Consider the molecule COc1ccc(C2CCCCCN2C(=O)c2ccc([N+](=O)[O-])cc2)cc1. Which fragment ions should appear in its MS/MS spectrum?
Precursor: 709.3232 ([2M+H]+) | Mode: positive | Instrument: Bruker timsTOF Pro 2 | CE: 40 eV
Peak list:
81.070 95
121.065 607
150.019 109
179.045 85
189.128 274
247.108 880
355.165 999
CCS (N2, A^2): 263.5
